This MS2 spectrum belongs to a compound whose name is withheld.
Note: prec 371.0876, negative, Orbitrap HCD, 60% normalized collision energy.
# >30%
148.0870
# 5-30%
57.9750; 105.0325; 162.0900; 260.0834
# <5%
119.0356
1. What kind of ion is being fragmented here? [M+Cl]-
2. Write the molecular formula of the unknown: C14H20N6S2
3. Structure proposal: CC(C)Cc1cc(-c2nn3c(CSC(C)C)nnc3s2)n[nH]1
